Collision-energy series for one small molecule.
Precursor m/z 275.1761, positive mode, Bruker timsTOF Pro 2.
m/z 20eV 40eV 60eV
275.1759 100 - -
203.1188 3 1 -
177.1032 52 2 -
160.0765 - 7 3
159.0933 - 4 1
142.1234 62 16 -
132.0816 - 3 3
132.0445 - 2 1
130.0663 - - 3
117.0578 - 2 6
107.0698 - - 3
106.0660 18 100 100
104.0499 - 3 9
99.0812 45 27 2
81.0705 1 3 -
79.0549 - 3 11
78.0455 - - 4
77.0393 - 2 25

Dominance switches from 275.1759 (C16H23N2O2+) to 106.0660 (C7H8N+) across the collision energy range.
ADDUCT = [M+H]+
FORMULA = C16H22N2O2
SMILES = CC(NC1CCN(c2ccccc2)C1=O)C1CCCO1
